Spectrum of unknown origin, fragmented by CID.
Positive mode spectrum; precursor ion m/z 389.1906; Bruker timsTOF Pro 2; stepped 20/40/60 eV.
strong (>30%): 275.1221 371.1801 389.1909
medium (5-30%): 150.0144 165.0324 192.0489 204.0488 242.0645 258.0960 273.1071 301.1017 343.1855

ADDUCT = [M+H]+
NEUTRAL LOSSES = H2O (water) to 371.1801
FORMULA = C21H28N2O3S
SMILES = CCCC(C)(O)C(=O)N1CCC(c2nc(-c3ccccc3OC)cs2)CC1
NAME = 2-hydroxy-1-{4-[4-(2-methoxyphenyl)-1,3-thiazol-2-yl]piperidin-1-yl}-2-methylpentan-1-one
